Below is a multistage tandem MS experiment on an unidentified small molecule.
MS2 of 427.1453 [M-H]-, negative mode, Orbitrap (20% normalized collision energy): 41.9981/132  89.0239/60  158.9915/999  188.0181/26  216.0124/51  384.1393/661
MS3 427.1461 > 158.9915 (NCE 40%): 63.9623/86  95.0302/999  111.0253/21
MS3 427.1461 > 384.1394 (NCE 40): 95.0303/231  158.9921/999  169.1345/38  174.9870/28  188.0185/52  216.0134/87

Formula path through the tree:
C18H24FN4O5S- -(CHNO)-> C17H23FN3O4S-
Chemical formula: C18H25FN4O5S
Suggested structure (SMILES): NC(=O)N1CCCC(CNC(=O)C2CC(O)CN2S(=O)(=O)c2ccc(F)cc2)C1
